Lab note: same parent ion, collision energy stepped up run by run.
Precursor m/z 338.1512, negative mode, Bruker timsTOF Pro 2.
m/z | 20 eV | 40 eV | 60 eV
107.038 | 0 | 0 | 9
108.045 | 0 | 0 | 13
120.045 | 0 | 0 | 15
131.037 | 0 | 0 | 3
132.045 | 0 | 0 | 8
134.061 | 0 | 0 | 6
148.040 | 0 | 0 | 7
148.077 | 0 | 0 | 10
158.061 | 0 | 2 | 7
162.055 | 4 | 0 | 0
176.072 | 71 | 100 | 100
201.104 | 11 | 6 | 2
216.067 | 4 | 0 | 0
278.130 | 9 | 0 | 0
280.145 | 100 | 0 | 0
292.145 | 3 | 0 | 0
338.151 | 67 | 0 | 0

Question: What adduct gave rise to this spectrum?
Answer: [M+HCOO]-
Question: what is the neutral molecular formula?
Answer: C15H20FN3O2
Question: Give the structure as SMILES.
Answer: O=C1NCCN1C1CCN(Cc2cc(O)cc(F)c2)CC1
Question: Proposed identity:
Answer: 1-{1-[(3-fluoro-5-hydroxyphenyl)methyl]piperidin-4-yl}imidazolidin-2-one
